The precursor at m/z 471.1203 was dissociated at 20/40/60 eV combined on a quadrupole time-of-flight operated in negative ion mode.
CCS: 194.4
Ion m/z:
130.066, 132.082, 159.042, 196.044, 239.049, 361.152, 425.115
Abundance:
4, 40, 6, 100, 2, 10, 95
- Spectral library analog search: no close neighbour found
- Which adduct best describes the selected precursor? [M+HCOO]-
- Which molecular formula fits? C20H21F3N2O3S
- Equivalents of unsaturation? 10
- SMILES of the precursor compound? CC(Cc1ccccc1C(F)(F)F)NC(=O)N1CCS(=O)(=O)c2ccccc2C1
